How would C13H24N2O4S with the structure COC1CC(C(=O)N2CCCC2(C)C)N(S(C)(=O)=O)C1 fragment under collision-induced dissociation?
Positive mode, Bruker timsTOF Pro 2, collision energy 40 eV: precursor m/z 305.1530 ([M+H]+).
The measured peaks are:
MZ  RA %  Annotation
68.050  12  C4H6N+
83.086  5  C6H11+
95.061  4  C5H7N2+
99.068  4  C5H9NO+
100.076  33  C5H10NO+
146.028  100  C5H8NO2S+
178.054  67  C6H12NO3S+
191.049  6  C6H11N2O3S+
